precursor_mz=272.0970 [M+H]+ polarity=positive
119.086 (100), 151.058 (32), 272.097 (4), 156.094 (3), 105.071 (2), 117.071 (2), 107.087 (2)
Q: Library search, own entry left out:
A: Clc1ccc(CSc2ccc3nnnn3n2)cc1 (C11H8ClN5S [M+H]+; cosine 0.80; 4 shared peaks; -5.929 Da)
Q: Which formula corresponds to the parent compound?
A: C13H13N5S
Q: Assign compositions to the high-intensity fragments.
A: 151.058 C9H11S+, 119.086 C9H11+
Q: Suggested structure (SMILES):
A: Cc1ccc(C)c(CSc2ccc3nnnn3n2)c1
Q: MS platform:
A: Bruker timsTOF Pro 2
Q: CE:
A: 20 eV
Q: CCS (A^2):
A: 167.9
